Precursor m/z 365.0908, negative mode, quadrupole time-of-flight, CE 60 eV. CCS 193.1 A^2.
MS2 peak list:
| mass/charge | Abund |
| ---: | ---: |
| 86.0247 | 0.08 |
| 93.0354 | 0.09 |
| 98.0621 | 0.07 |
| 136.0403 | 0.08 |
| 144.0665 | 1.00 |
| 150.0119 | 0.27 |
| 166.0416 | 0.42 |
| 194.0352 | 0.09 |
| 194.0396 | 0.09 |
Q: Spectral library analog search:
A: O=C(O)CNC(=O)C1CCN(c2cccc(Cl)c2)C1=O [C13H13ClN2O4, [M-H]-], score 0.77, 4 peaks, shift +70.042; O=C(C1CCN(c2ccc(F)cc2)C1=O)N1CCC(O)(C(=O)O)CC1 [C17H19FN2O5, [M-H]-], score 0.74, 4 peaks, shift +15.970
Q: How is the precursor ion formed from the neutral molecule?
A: [M-H]-
Q: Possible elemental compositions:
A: C15H21ClF2N2O2S (+0.1 ppm), C17H19ClN2O5 (-0.5 ppm), C12H25ClFO7P (-8.1 ppm), C13H23ClN4O2S2 (+8.1 ppm), C11H25F2N2O3PS2 (-8.6 ppm); 139 CHNOPSFCl formulas within 10 ppm
Q: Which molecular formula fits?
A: C17H19ClN2O5
Q: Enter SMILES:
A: O=C(O)CC1CN(C(=O)C2CCN(c3ccc(Cl)cc3)C2=O)CCO1
